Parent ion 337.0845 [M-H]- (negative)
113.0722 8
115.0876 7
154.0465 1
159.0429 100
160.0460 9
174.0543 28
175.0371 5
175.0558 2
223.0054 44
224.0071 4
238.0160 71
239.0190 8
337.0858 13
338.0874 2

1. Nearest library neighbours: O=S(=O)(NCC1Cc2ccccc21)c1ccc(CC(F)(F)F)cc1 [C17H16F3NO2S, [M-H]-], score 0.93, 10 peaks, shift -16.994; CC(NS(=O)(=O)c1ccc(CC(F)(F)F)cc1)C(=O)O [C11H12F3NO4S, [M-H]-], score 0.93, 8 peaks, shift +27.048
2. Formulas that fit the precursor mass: C13H17F3N2O3S (+1.7 ppm), C15H18ClF3O3 (+6.3 ppm), C13H14F4N2O4 (+8.3 ppm), C18H17ClF2O2 (+9.6 ppm); 95 CHNOPSFCl formulas within 10 ppm
3. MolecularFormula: C13H17F3N2O3S
4. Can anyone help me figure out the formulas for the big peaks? 238.0160 C8H7F3NO2S-, 223.0054 C8H6F3O2S-, 159.0429 C8H6F3-
5. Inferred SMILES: O=S(=O)(NCC(=O)NC(C)C)c1ccc(C)c(C(F)(F)F)c1
6. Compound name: 2-[4-methyl-3-(trifluoromethyl)benzenesulfonamido]-N-(propan-2-yl)acetamide
7. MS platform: Bruker timsTOF Pro 2
8. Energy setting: 40 eV
9. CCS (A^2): 175.2
